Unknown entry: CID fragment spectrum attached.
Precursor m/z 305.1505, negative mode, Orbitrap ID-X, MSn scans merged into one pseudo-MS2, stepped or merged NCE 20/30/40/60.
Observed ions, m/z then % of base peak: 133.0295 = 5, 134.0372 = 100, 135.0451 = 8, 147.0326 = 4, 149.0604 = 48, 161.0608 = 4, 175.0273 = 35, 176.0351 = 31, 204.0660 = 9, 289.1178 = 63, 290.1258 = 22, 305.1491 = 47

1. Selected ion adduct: [M-H]-
2. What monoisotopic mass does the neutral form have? 306.1580
3. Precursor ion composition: C16H21N2O4-
4. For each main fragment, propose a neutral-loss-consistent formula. 290.1258 C15H18N2O4-, 289.1178 C15H17N2O4-, 204.0660 C11H10NO3-, 176.0351 C9H6NO3-, 175.0273 C9H5NO3-, 149.0604 C9H9O2-, 135.0451 C8H7O2-, 134.0372 C8H6O2-
5. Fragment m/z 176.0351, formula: C9H6NO3-
6. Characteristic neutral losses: CH3 (a methyl radical) to 290.1258
7. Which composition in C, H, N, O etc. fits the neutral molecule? C16H22N2O4
8. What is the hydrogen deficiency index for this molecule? 7
9. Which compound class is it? Phenylpropanoids and polyketides > Cinnamic acids and derivatives > Hydroxycinnamic acids and derivatives
10. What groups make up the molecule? amide, phenol, methoxy, benzene ring
11. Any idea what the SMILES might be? COc1cc(C=CC(=O)NCCCCNC(C)=O)ccc1O
